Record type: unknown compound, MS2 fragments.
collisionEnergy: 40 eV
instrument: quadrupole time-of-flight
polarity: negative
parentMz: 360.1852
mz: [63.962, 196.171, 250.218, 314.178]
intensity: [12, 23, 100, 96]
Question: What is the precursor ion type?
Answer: [M+HCOO]-
Question: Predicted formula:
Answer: C16H29NO3S
Question: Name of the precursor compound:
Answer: 2-(1,1-dioxo-1lambda6-thiolan-3-yl)-N-(3,3,5,5-tetramethylcyclohexyl)acetamide
Question: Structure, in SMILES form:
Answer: CC1(C)CC(NC(=O)CC2CCS(=O)(=O)C2)CC(C)(C)C1
